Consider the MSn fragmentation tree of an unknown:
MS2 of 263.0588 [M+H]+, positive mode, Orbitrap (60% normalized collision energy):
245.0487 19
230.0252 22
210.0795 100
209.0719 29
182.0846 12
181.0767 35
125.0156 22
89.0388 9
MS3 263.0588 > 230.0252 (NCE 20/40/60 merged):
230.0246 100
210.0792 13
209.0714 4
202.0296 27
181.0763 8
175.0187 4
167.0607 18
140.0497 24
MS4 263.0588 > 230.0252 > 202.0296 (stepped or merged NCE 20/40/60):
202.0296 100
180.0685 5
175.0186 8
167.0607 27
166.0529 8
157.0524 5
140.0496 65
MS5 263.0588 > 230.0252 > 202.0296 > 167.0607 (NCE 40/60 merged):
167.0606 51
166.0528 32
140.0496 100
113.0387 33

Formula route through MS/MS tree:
C13H12ClN2O2+ -(CH5O)-> C12H7ClN2O+ -(CO)-> C11H7ClN2+ -(Cl)-> C11H7N2+
formula	C13H11ClN2O2
smiles	Cc1c(Cl)cccc1Nc1ncccc1C(=O)O
name	Clonixin
